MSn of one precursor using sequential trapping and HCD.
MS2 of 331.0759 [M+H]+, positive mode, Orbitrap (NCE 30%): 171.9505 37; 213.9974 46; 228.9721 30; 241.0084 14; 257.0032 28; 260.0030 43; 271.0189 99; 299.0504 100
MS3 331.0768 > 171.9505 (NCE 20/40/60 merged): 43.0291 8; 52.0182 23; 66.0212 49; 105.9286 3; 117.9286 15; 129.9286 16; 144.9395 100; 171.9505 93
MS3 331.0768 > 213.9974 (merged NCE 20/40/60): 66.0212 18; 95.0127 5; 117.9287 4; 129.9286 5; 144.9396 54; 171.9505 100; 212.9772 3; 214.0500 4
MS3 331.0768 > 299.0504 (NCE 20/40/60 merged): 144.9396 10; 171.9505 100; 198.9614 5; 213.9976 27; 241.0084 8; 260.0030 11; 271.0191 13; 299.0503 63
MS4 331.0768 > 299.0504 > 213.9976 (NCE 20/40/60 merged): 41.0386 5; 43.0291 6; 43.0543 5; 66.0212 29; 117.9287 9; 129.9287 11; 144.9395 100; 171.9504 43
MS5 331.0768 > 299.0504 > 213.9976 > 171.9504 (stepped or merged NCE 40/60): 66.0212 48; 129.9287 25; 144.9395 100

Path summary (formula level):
C12H20BrN4O2+ -(C8H17NO2)-> C4H3BrN3+
C12H20BrN4O2+ -(C5H11NO2)-> C7H9BrN3+
C12H20BrN4O2+ -(CH4O)-> C11H16BrN4O+ -(C4H7NO)-> C7H9BrN3+ -(C3H6)-> C4H3BrN3+
Formula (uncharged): C12H19BrN4O2
Tentative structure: COCCCNC(=O)c1nc(NC(C)C)ncc1Br
